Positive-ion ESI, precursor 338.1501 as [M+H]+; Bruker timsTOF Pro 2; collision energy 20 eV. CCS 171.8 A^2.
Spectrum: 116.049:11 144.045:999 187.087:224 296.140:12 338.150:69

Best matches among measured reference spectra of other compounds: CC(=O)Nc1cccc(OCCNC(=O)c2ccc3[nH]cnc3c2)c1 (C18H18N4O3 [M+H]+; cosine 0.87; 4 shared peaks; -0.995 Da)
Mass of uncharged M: 337.1426
Proposed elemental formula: C19H19N3O3
Notes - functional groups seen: amide, benzene ring, indole
SMILES: CC(=O)Nc1cccc(OCCNC(=O)c2ccc3cc[nH]c3c2)c1
